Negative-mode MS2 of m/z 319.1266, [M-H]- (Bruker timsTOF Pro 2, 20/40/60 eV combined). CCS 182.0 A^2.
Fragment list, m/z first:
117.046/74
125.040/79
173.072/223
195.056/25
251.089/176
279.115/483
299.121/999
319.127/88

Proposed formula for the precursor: C17H17F2N2O2-. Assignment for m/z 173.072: C10H9N2O-. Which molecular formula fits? C17H18F2N2O2. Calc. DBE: 9. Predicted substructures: amide; benzene ring. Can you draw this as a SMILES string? Cc1coc(-c2cccc(NC(=O)CC3CCCC3(F)F)c2)n1.
